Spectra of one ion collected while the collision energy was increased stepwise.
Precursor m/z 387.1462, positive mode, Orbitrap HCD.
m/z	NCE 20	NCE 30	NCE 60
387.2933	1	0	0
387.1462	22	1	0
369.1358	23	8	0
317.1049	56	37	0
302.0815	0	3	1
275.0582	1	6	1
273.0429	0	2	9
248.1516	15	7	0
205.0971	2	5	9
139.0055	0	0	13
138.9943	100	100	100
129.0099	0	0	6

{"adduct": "[M+H]+", "formula": "C21H23ClN2O3", "smiles": "CCCN1C(=O)C(C)(C)COc2ccc(NC(=O)c3ccc(Cl)cc3)cc21"}
